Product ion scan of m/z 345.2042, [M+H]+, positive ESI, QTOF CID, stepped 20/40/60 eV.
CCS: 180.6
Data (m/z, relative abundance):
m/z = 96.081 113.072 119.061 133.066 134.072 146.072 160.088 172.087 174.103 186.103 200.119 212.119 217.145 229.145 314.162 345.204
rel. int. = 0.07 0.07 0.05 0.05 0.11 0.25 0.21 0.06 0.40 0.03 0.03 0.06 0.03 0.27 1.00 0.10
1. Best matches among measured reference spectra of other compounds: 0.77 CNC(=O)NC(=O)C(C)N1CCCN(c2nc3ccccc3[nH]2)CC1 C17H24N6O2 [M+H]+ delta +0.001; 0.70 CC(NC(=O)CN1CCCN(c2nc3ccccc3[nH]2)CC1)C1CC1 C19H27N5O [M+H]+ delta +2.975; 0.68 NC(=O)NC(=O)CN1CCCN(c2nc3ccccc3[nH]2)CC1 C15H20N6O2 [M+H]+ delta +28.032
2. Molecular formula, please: C17H24N6O2
3. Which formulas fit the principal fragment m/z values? 314.162 C16H20N5O2+, 229.145 C13H17N4+, 174.103 C10H12N3+
4. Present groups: amide; imide; tertiary amine; urea; benzene ring; imidazole
5. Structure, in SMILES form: CNC(=O)NC(=O)CCN1CCCN(c2nc3ccccc3[nH]2)CC1
